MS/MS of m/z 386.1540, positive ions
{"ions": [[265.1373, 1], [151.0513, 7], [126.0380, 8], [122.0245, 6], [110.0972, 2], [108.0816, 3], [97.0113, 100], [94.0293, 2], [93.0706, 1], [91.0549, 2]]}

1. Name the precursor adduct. [M+H]+
2. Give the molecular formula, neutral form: C20H23N3O3S
3. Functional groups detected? amide; pyridine; piperidine; thiophene
4. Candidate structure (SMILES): CC(=O)N(Cc1ccsc1)C1CC12CCN(C(=O)c1ncccc1O)CC2
5. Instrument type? Bruker timsTOF Pro 2
6. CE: 40 eV
7. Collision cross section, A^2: 188.8
